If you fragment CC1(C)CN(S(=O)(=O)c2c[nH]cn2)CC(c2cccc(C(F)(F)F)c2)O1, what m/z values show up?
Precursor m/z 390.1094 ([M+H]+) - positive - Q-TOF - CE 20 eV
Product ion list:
187.0613 0.11, 202.0653 0.14, 240.1003 0.40 C13H13F3N+, 241.1077 1.00, 258.1109 0.11 C13H15F3NO+, 318.0525 0.41 C12H11F3N3O2S+, 372.0997 0.61 C16H17F3N3O2S+, 390.1104 0.28 C16H19F3N3O3S+
